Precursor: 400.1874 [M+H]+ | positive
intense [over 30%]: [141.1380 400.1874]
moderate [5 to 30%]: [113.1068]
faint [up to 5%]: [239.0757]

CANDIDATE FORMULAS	C22H29N3S2 (-0.4 ppm), C12H27F2N9S2 (+0.6 ppm), C13H26F5N3O5 (+2.2 ppm), C13H30ClN7O3S (-4.5 ppm); 40 CHNOPSFCl formulas within 5 ppm
FORMULA	C22H29N3S2
FRAGMENTS	141.1380 C8H17N2+; 113.1068 C6H13N2+
CLASS	Phenothiazines
NAME	thiethylperazine
SMILES	CCSc1ccc2c(c1)N(CCCN1CCN(C)CC1)c1ccccc1S2
INSTRUMENT	Orbitrap ID-X
COLLISION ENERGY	NCE 20%
